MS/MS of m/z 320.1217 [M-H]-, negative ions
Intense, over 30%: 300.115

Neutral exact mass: 321.1289
Formula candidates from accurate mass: C16H17F2N3O2 (+0.3 ppm), C10H23Cl2F2N5 (-2.7 ppm), C19H19N3S (-3.1 ppm); 22 CHNOPSFCl formulas within 5 ppm
Which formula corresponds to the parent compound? C16H17F2N3O2
Any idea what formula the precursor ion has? C16H16F2N3O2-
Top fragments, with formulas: 300.115 C16H15FN3O2-
Which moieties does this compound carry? amide; benzene ring; pyrazole; aryl fluoride
Structure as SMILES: Cn1cc(NC(=O)C2(c3ccc(F)cc3F)CCOCC2)cn1
Instrument: Orbitrap ID-X
Which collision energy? NCE 20%
